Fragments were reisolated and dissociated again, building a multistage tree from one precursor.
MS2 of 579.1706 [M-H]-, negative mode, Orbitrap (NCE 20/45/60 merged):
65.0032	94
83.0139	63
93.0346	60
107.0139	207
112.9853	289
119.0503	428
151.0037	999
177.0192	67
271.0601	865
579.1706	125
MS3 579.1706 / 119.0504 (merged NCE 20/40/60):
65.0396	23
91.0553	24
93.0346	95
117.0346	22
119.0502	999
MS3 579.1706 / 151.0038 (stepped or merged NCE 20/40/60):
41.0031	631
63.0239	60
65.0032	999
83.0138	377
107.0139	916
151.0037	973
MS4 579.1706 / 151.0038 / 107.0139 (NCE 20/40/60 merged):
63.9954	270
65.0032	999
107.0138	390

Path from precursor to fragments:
C27H31O14-, minus C19H24O13 gives C8H7O-
C27H31O14-, minus C20H28O10 gives C7H3O4-, minus CO2 gives C6H3O2-
{"formula": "C27H32O14", "np_class": "Shikimates and Phenylpropanoids > Flavonoids > Flavanones", "smiles": "CC1OC(OCC2OC(Oc3cc(O)c4c(c3)OC(c3ccc(O)cc3)CC4=O)C(O)C(O)C2O)C(O)C(O)C1O", "name": "Naringenin-7-O-rutinoside", "main_family": "Rutaceae"}
